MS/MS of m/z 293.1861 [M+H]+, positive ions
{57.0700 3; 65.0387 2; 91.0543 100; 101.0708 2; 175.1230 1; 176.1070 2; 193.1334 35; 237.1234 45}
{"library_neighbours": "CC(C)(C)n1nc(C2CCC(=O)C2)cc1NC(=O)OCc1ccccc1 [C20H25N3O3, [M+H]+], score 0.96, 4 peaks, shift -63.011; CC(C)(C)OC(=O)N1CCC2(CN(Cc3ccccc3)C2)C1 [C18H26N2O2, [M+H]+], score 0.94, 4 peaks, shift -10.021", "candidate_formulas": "C16H24N2O3 (+0.4 ppm), C14H26F2N2S (+1.2 ppm), C11H25ClN6O (+3.4 ppm), C13H25FN2O4 (-3.5 ppm); 6 CHNOPSFCl formulas within 5 ppm", "formula": "C16H24N2O3", "fragments": "237.1234 C12H17N2O3+; 193.1334 C11H17N2O+; 91.0543 C7H7+", "smiles": "CC(C)(C)OC(=O)N1CC(O)C(NCc2ccccc2)C1", "instrument": "Orbitrap ID-X", "collision_energy": "merged NCE 15/20/60"}
